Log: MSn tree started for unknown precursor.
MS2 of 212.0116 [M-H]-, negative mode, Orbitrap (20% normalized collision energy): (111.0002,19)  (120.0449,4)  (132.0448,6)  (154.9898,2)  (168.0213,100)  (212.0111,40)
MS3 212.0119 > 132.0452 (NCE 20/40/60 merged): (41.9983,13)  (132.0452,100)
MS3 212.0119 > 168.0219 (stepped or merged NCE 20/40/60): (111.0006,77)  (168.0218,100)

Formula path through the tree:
C9H7ClNO3- -(CHClO2)-> C8H6NO-
C9H7ClNO3- -(CO2)-> C8H7ClNO-
formula: C9H8ClNO3
class: Carboxylic acids and derivatives
smiles: c1ccc(C(=O)NCC(=O)O)cc1Cl
